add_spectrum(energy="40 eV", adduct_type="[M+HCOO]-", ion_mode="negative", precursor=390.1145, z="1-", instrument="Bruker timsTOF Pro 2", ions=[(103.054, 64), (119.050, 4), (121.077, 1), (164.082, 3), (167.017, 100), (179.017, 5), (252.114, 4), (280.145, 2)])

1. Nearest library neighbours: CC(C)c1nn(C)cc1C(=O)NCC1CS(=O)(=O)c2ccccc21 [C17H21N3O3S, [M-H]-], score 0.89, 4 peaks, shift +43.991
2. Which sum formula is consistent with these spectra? C17H19N3O3S
3. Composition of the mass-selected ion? C18H20N3O5S-
4. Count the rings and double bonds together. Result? 10
5. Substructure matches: amide, sulfone, benzene ring, pyrazole
6. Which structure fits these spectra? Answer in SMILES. O=C(NCC1CS(=O)(=O)c2ccccc21)c1cnn(C2CCC2)c1
